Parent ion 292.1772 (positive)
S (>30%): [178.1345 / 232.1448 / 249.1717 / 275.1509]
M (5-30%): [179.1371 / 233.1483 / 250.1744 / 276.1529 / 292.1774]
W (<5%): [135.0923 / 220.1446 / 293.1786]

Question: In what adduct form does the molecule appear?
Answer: [M+H]+
Question: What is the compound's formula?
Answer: C14H21N5O2
Question: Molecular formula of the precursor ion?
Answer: C14H22N5O2+
Question: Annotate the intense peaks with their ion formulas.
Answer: 275.1509 C14H19N4O2+, 249.1717 C13H21N4O+, 178.1345 C10H16N3+
Question: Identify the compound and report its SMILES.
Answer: NC(=O)NCCC(=O)N1CCN(Cc2ccccn2)CC1
Question: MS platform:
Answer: Bruker timsTOF Pro 2
Question: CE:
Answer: 20 eV
Question: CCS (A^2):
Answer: 164.0
